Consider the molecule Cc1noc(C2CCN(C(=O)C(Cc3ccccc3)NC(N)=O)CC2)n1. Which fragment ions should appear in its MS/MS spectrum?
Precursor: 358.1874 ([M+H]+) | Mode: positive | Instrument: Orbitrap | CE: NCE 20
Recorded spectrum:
LARGE (>30%)	168.1133 [C8H14N3O+]
MEDIUM (5-30%)	120.0809 [C8H10N+] / 163.0867 [C9H11N2O+] / 315.1819 [C17H23N4O2+]
SMALL (<5%)	191.0816 [C10H11N2O2+] / 341.1610 [C18H21N4O3+]
